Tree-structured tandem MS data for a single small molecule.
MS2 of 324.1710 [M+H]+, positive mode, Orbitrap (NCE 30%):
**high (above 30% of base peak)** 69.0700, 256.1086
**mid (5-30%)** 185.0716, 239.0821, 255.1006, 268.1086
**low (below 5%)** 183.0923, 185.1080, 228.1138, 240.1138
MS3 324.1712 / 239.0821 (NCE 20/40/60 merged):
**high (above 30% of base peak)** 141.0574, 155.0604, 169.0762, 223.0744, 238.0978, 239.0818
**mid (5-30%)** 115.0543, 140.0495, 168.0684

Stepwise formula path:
C19H22N3O2+, minus C5H11N gives C14H11N2O2+
Formula	C19H21N3O2
Name	neoechinulin A
Smiles	C(=C1NC(=O)C(C)NC1=O)c1c(C(C)(C)C=C)[nH]c2ccccc12
